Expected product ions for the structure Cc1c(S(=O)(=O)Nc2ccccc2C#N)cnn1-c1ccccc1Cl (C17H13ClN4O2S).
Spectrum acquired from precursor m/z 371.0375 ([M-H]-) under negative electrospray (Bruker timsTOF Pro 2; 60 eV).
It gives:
over 30% at m/z 117.0453,150.0116,189.0224.
5 to 30% at m/z 115.0291,116.0372,149.0036,191.0383,229.0642.
